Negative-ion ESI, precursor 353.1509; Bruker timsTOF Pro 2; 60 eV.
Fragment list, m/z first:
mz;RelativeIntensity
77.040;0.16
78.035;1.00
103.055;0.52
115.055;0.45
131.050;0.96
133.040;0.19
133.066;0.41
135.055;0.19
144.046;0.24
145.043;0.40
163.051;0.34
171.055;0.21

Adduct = [M-H]-
Formula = C20H22N2O4
Smiles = O=C(O)c1ccc(C(=O)N2CCC(OCCCc3ccccc3)C2)cn1
